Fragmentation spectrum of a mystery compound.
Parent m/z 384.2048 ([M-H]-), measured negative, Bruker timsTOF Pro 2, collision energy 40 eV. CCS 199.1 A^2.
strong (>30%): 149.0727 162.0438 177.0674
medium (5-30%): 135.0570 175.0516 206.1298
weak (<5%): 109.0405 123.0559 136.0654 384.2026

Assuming [M-H]-, subtracting the adduct gives 384.2048 + 1.0073 = 385.2121 Da for the neutral.
The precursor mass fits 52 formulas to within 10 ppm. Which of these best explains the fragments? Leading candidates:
C17H28FN5O4 -1.2 ppm, 100%
C20H27N5O3 +1.8 ppm, 100%
C18H32N3O4P -2.5 ppm, 100%
C15H28ClN9O +4.0 ppm, 100%
Parsimony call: C20H27N5O3 (+1.8 ppm, RDBE 10) beats C17H28FN5O4, which covers the fragments equally but needs more heteroatom kinds.
Consistent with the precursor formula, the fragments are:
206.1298 C11H16N3O-, loss of C9H10N2O2
177.0674 C9H9N2O2-, loss of C11H17N3O
175.0516 C9H7N2O2-, loss of C11H19N3O
149.0727 C8H9N2O-, loss of C12H17N3O2
135.0570 C7H7N2O-, loss of C13H19N3O2
The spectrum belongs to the C20H27N5O3 compound CCOc1cccc(N2CCN(C(=O)CCc3c(C)nc(C)[nH]c3=O)CC2)n1.
